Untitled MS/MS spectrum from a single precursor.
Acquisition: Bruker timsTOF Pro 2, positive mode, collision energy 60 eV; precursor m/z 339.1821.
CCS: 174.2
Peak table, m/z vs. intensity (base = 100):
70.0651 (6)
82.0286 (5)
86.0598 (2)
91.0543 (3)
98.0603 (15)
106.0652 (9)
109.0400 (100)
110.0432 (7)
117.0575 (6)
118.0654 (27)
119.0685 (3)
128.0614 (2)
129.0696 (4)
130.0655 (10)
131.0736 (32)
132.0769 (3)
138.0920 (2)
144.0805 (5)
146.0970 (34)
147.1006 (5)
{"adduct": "[M+H]+", "neutral_mass": "338.1743", "precursor_ion": "C19H23N4O2+", "fragments": "146.0970 C10H12N+, 131.0736 C9H9N+, 118.0654 C8H8N+, 109.0400 C5H5N2O+, 98.0603 C5H8NO+", "diagnostic_ions": "70.0651 = pyrrolinium (proline/pyrrolidine immonium)", "formula": "C19H22N4O2", "rdbe": "11", "groups": "amide, lactam, benzene ring, pyrazole", "smiles": "Cc1[nH]ncc1C(=O)N1CC(CCN2CCCC2=O)c2ccccc21"}
